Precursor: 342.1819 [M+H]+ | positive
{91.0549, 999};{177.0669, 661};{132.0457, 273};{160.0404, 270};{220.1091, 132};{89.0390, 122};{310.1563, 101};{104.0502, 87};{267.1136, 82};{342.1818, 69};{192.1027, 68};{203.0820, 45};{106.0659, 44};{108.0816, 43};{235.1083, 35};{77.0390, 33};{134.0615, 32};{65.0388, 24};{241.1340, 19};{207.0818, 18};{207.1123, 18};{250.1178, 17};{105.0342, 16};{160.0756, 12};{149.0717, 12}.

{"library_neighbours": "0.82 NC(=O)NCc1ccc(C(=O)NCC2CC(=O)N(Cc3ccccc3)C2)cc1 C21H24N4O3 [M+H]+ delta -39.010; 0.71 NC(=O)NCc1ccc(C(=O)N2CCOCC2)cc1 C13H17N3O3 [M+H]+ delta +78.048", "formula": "C19H23N3O3", "fragments": "177.0669 C9H9N2O2+; 132.0457 C8H6NO+; 91.0549 C7H7+", "smiles": "COCCN(Cc1ccccc1)C(=O)c1ccc(CNC(N)=O)cc1", "instrument": "Bruker timsTOF Pro 2", "collision_energy": "stepped 20/40/60 eV", "ccs": "185.2"}
